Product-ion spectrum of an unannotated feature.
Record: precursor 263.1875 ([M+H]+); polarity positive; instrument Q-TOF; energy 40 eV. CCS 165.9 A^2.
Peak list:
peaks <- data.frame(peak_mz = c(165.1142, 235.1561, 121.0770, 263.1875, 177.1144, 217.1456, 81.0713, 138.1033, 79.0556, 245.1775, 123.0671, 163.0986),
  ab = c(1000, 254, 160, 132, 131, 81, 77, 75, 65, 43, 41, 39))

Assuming [M+H]+, what neutral mass results? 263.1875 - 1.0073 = 262.1802 Da.
Formula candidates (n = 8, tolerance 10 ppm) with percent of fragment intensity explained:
C12H27N2O2P -3.0 ppm, 34%
C14H22N4O +3.3 ppm, 100%
C13H26O5 +8.4 ppm, 81%
C7H19FN10 +9.2 ppm, 88%
The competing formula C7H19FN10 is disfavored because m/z 245.1775, explained by C14H22N4O as C14H21N4+, is not a subformula ion of it.
Formula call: C14H22N4O | +3.3 ppm | RDBE 6
With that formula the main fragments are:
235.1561 C12H19N4O+, loss of ethylene (C2H4)
217.1456 C12H17N4+, loss of C2H6O
177.1144 C9H13N4+, loss of C5H10O
165.1142 C8H13N4+, loss of C6H10O
81.0713 C6H9+, loss of C8H14N4O
The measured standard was [1-({[6-(pyrrolidin-1-yl)pyrimidin-4-yl]amino}methyl)cyclobutyl]methanol (C14H22N4O), SMILES C1CCC1(CO)CNc1cc(N2CCCC2)ncn1.
